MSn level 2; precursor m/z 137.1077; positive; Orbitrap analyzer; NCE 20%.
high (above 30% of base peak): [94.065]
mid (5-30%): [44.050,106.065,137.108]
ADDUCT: [M+H]+
FORMULA: C8H12N2
FRAGMENTS: 106.065 C7H8N+; 94.065 C6H8N+; 44.050 C2H6N+
CLASS: Organonitrogen compounds / Amines
SMILES: CNCCc1ccccn1
NAME: betahistine
REPORTED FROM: Caenorhabditis elegans
